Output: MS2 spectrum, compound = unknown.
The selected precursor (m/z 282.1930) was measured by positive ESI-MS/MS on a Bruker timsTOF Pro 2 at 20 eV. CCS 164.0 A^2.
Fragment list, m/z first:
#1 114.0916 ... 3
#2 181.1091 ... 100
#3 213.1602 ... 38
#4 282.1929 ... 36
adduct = [M+H]+
neutral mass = 281.1852
precursor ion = C13H24N5O2+
fragments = 213.1602 C11H21N2O2+, 181.1091 C8H13N4O+
formula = C13H23N5O2
rdbe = 5
groups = amide, methoxy, tertiary amine, pyrrolidine
name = N-ethyl-3-[(2S,4R)-4-methoxy-2-(1H-1,2,4-triazol-5-yl)pyrrolidin-1-yl]-N-methylpropanamide
smiles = CCN(C)C(=O)CCN1CC(OC)CC1c1ncn[nH]1
